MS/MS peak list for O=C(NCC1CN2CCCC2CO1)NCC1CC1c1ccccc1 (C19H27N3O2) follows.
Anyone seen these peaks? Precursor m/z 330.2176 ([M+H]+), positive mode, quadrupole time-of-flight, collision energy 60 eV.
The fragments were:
abundant: m/z 91.055 [C7H7+]; 96.081 [C6H10N+]; 98.097 [C6H12N+]; 114.092 [C6H12NO+]; 140.108 [C8H14NO+]
less abundant: m/z 84.081 [C5H10N+]; 116.063 [C9H8+]; 183.113 [C9H15N2O2+]
CCS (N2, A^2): 171.4
